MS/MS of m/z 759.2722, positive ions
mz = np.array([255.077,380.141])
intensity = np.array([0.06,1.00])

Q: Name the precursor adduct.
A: [2M+H]+
Q: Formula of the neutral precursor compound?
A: C21H18FN3O3
Q: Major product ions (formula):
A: 380.141 C21H19FN3O3+
Q: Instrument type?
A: Bruker timsTOF Pro 2
Q: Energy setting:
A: 20 eV
Q: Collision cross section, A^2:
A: 265.6
